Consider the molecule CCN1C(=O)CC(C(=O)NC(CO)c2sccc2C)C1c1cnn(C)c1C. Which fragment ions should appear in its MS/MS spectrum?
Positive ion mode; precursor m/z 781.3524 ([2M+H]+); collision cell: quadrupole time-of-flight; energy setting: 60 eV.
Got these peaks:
INTENSE [over 30%]: 141.0372 [C7H9OS+], 234.1238 [C12H16N3O2+]
MODERATE [5 to 30%]: 112.0758 [C6H10NO+], 113.0421 [C6H9S+], 135.0923 [C8H11N2+], 206.0937 [C10H12N3O2+], 206.1295 [C11H16N3O+], 208.1453 [C11H18N3O+]
CCS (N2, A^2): 277.3
